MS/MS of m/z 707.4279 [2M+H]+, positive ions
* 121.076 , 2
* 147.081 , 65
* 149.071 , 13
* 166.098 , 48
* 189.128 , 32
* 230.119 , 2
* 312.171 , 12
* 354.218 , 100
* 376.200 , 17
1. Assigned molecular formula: C21H27N3O2
2. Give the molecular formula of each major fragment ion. 354.218 C21H28N3O2+, 312.171 C18H22N3O2+, 189.128 C13H17O+, 166.098 C8H12N3O+, 149.071 C8H9N2O+, 147.081 C10H11O+
3. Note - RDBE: 10
4. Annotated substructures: amide, benzene ring, pyrazole
5. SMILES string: CC(C)Oc1ccc2c(c1)C(NC(=O)C1CC1c1cnn(C)c1)CCC2
6. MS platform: Bruker timsTOF Pro 2
7. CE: stepped 20/40/60 eV
8. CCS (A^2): 273.9
